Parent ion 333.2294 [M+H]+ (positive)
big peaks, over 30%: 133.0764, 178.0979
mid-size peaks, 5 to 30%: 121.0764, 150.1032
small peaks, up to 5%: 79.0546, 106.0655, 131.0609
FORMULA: C18H28N4O2
FRAGMENTS: 178.0979 C9H12N3O+; 150.1032 C8H12N3+; 133.0764 C8H9N2+; 121.0764 C7H9N2+
GROUPS: amide, pyrazole
SMILES: CC(C)CC1(C(=O)NC2CCCc3cn(CC(N)=O)nc32)CCC1
NAME: N-[2-(carbamoylmethyl)-4,5,6,7-tetrahydro-2H-indazol-7-yl]-1-(2-methylpropyl)cyclobutane-1-carboxamide
INSTRUMENT: Bruker timsTOF Pro 2
COLLISION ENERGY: 40 eV
CCS: 181.8
